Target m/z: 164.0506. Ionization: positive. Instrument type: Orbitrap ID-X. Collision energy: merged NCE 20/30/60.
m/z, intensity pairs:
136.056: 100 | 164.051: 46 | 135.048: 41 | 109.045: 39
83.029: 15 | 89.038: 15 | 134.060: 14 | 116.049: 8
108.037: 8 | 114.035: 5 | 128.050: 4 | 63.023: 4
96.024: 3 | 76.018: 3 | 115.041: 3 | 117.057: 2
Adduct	[M+H-H2O]+
Formula	C9H8FNO2
Smiles	O=C(O)C1(c2ccc(F)cn2)CC1
